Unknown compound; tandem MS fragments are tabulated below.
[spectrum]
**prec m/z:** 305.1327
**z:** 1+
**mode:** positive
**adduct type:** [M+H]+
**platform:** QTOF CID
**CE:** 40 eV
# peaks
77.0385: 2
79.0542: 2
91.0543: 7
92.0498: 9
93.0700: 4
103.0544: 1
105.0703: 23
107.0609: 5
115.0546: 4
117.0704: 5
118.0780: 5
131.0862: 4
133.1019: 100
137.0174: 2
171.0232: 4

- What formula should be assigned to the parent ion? C16H21N2O2S+
- Interpreted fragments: 133.1019 C10H13+; 131.0862 C10H11+; 118.0780 C9H10+; 117.0704 C9H9+; 115.0546 C9H7+; 107.0609 C6H7N2+; 92.0498 C6H6N+
- Peak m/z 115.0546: C9H7+
- From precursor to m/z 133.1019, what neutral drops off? C6H8N2O2S
- Formula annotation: C16H20N2O2S
- Report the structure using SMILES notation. Cc1c(C)c(C)cc(S(=O)(=O)NCc2ccccn2)c1C
